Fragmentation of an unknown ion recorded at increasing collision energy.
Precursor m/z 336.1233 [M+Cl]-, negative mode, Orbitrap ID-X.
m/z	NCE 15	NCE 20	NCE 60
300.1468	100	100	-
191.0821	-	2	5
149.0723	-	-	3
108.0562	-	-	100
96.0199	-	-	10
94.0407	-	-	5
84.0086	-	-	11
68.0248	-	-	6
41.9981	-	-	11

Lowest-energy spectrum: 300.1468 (C15H18N5O2-) on top. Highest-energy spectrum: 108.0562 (C5H6N3-) on top.
1. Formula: C15H19N5O2
2. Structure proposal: CCc1cnccc1C(=O)NCC1CCC(c2ncn[nH]2)O1
